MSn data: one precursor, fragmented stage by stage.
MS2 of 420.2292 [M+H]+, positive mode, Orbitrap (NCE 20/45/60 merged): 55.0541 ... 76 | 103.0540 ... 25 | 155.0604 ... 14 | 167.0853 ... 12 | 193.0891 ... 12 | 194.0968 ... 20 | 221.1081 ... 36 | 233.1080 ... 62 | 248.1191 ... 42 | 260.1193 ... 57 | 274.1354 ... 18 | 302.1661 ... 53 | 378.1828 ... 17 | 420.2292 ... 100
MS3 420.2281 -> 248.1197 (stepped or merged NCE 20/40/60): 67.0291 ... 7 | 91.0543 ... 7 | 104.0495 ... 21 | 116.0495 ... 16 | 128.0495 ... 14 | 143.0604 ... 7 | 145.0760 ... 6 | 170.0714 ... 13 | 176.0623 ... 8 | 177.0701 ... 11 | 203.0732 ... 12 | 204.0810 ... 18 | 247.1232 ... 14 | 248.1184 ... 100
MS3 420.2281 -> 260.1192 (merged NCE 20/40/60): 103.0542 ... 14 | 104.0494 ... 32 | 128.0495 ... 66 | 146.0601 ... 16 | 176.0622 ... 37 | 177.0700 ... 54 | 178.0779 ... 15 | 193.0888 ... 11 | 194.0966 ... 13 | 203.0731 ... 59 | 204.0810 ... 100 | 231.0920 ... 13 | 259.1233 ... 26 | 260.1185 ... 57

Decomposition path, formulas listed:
C25H30N3O3+ -(C8H16O3)-> C17H14N3+
formula: C25H29N3O3
smiles: CC(C)N(CCCCOCC(=O)O)c1cnc(-c2ccccc2)c(-c2ccccc2)n1
